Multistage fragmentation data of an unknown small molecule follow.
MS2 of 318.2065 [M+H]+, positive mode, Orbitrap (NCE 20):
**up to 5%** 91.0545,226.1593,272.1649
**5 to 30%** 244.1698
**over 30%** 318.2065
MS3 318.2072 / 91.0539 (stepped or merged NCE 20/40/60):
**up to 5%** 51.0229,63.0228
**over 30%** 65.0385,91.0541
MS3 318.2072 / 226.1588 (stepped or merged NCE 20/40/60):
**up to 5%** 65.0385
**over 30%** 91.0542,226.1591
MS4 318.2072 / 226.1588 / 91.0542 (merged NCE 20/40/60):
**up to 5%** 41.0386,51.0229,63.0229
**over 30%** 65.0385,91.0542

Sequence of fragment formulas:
C19H28NO3+, minus C12H21NO3 gives C7H7+
C19H28NO3+, minus C3H8O3 gives C16H20N+, minus C9H13N gives C7H7+
Which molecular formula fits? C19H27NO3
Candidate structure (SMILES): CCOC(=O)C12CCC(O)CC1CCN(Cc1ccccc1)C2
